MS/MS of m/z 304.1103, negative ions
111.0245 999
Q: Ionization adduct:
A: [M-H]-
Q: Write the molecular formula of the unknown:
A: C15H16FN3O3
Q: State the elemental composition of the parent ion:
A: C15H15FN3O3-
Q: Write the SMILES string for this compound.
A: Cc1cc(=O)n(CC(=O)NCCOc2ccc(F)cc2)cn1
Q: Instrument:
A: Orbitrap ID-X
Q: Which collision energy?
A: 15% (normalized)
